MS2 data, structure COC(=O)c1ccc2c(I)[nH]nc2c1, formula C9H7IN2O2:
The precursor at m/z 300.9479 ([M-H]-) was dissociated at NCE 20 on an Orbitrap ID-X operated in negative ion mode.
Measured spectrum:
MAJOR [> 30 %]:
300.9472 [C9H6IN2O2-]
MODERATE [5–30 %]:
126.9045 [I-]
MINOR [≤ 5 %]:
174.0428 [C9H6N2O2-]
